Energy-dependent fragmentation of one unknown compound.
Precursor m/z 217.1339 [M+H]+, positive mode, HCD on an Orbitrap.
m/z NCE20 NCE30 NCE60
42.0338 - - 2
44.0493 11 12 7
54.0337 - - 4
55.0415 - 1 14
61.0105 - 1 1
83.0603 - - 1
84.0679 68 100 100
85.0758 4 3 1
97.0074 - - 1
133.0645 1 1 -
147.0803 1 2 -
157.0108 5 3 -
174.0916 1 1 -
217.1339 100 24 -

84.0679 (C4H8N2+) becomes the base peak at high energy, while 217.1339 (C13H17N2O+) holds that role at low energy.
Propose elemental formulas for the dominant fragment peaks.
84.0679 C4H8N2+, 55.0415 C3H5N+, 44.0493 C2H6N+
Which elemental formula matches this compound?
C13H16N2O
Any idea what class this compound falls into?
Phenol ethers
Annotation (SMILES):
c1ccc(C2CC2)c(OCC2=NCCN2)c1
Compound:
cirazoline
